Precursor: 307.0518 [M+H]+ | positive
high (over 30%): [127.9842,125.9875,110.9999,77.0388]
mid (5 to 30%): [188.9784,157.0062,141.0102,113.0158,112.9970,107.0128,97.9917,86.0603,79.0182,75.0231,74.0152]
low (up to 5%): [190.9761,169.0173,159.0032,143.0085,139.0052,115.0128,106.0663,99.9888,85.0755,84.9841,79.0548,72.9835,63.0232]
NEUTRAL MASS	306.0441
CANDIDATE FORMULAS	C9H9ClF2N6O2 (+0.5 ppm), C11H15ClN2O4S (+1.4 ppm), C12H7F5N2O2 (+5.7 ppm), C15H7ClN6 (+8.0 ppm); 83 CHNOPSFCl formulas within 10 ppm
FORMULA	C11H15ClN2O4S
SMILES	COc1ccc(S(=O)(=O)NCCNC(C)=O)cc1Cl
INSTRUMENT	Bruker timsTOF Pro 2
COLLISION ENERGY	60 eV
CCS	169.0
